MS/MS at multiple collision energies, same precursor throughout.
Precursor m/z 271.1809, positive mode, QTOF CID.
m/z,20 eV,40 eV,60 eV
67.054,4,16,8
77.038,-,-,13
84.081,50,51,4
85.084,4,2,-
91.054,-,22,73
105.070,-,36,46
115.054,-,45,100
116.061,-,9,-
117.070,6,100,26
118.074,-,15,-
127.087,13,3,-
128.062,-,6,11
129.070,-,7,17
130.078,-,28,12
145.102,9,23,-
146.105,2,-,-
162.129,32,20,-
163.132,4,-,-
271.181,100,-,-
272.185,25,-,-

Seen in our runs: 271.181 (C17H23N2O+) tops the low-energy scan, 115.054 (C9H7+) tops the high-energy scan.
Adduct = [M+H-H2O]+
Fragments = 162.129 C11H16N+; 145.102 C11H13+; 130.078 C10H10+; 129.070 C10H9+; 128.062 C10H8+; 127.087 C6H11N2O+; 117.070 C9H9+; 115.054 C9H7+
Formula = C17H24N2O2
Smiles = Cc1ccccc1C1(CNC(=O)NCC2(O)CCC2)CC1
